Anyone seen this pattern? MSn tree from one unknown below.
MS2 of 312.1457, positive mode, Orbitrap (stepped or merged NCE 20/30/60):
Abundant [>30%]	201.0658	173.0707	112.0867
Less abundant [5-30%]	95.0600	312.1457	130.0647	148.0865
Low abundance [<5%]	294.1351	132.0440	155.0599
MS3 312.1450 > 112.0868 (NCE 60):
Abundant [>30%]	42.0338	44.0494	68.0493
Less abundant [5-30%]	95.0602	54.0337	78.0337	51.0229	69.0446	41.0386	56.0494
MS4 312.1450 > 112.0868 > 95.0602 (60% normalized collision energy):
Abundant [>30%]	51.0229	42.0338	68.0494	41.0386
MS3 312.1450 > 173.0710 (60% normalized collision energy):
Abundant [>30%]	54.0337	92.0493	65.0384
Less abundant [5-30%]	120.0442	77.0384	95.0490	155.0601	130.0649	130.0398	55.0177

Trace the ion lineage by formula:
C16H18N5O2+ -(C11H8N2O2)-> C5H10N3+ -(H3N)-> C5H7N2+
C16H18N5O2+ -(C6H9N3O)-> C10H9N2O+
{"adduct": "[M+H]+", "formula": "C16H17N5O2", "smiles": "Cc1n[nH]c(C)c1NC(=O)CCc1nc(=O)c2ccccc2[nH]1"}
